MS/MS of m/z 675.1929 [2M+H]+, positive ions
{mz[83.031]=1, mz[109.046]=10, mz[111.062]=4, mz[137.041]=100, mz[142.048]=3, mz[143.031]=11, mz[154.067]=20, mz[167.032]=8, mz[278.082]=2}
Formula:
C17H14F3NO3
Which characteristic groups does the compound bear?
carboxylic acid, amide, benzene ring, aryl fluoride
Enter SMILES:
c1ccc(F)c(C)c1C(=O)NC(CC(=O)O)c1ccc(F)cc1F
Which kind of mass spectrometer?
Bruker timsTOF Pro 2
CE:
60 eV
Collision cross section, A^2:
244.6
